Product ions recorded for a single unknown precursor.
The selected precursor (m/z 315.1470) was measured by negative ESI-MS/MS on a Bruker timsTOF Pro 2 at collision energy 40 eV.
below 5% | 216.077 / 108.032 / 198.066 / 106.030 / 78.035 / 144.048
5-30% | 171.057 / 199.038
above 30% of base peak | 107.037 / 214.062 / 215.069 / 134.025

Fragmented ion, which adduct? [M-H]-. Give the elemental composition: C16H20N4O3. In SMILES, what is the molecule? c1cc(OCC(=O)NC(C)C)ccc1NC(=O)c1cnn(C)c1.
